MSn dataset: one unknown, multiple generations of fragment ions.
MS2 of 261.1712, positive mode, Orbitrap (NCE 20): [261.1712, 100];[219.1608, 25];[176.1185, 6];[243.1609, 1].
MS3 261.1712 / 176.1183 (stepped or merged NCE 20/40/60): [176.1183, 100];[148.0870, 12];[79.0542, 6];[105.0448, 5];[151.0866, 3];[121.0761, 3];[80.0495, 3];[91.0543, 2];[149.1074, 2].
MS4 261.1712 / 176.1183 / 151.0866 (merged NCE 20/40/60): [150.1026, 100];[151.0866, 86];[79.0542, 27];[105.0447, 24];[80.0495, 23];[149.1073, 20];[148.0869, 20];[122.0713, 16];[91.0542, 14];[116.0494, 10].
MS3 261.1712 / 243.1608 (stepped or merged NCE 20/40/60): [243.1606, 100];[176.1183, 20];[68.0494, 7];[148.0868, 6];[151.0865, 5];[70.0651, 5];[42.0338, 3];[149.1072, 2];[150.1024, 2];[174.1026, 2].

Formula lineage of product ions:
C14H21N4O+, minus C4H7NO gives C10H14N3+
C14H21N4O+, minus H2O gives C14H19N4+
What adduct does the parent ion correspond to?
[M+H]+
Chemical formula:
C14H20N4O
Q: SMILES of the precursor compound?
CC(=O)N1CCN(c2ncc3c(n2)CCCC3)CC1
